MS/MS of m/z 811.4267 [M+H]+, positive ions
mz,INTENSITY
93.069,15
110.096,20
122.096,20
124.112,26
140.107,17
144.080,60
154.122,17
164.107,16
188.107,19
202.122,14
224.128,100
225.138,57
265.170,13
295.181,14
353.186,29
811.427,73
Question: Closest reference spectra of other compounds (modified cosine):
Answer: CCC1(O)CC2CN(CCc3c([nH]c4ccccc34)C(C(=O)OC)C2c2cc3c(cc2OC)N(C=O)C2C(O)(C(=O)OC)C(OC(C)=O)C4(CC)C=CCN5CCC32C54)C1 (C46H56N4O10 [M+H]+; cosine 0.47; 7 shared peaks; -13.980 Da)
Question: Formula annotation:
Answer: C46H58N4O9
Question: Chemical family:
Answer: Alkaloids and derivatives / Vinca alkaloids
Question: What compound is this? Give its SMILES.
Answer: CCC1(O)CC2CN(CCc3c([nH]c4ccccc34)C(C(=O)OC)(c3cc4c(cc3OC)N(C)C3C(O)(C(=O)OC)C(OC(C)=O)C5(CC)C=CCN6CCC43C65)C2)C1
Question: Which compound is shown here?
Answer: vinblastine
Question: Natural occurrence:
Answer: Catharanthus roseus, Catharanthus trichophyllus, Catharanthus ovalis
Question: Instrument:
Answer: Orbitrap ID-X
Question: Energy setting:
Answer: stepped or merged NCE 20/45/60
